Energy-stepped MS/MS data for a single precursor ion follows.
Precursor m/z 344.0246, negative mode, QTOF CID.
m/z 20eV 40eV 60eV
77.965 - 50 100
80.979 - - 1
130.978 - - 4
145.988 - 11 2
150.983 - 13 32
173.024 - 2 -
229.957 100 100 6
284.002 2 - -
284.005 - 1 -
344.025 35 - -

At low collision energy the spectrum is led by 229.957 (C5H3F3NO2S2-); at high energy, 77.965 (NO2S-) takes over.
Question: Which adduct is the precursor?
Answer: [M-H]-
Question: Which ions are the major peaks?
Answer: 229.957 C5H3F3NO2S2-; 150.983 C5H2F3S-; 77.965 NO2S-
Question: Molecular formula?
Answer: C11H14F3NO4S2
Question: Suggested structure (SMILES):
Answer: CC(C)C(CC(=O)O)NS(=O)(=O)c1ccc(C(F)(F)F)s1
